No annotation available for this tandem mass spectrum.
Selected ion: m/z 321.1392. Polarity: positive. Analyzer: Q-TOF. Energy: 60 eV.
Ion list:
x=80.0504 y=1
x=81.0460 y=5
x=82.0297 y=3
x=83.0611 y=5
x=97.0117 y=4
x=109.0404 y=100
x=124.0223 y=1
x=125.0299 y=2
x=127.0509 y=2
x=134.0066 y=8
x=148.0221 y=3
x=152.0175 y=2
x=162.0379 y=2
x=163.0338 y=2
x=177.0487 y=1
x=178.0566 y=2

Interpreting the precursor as [M+H]+ gives M = 321.1392 - 1.0073, i.e. 320.1319 Da.
Against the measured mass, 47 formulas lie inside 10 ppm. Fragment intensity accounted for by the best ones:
C12H21FN4O3S +0.3 ppm, 84%
C13H25N2O3PS -1.3 ppm, 86%
C15H20N4O2S +3.8 ppm, 89%
C14H22ClFN2O3 +5.1 ppm, 81%
C13H22FN2O4P +5.6 ppm, 82%
Of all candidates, C15H20N4O2S explains the product ions best (+3.8 ppm, RDBE 8).
Consistent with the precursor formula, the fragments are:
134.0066 C7H4NS+, loss of C8H17N3O2
109.0404 C5H5N2O+, loss of C10H16N2OS
97.0117 C5H5S+, loss of C10H16N4O2
83.0611 C4H7N2+, loss of C11H14N2O2S
81.0460 C4H5N2+, loss of C11H16N2O2S
Explained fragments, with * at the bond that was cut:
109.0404 *C(=O)c1nccn1C
97.0117 *C(*)c1cccs1
83.0611 *c1nccn1C
81.0460 *c1nccn1C
The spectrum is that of 1-methyl-N-[2-(morpholin-4-yl)-2-(thiophen-2-yl)ethyl]-1H-imidazole-2-carboxamide, C15H20N4O2S, SMILES Cn1ccnc1C(=O)NCC(c1cccs1)N1CCOCC1.
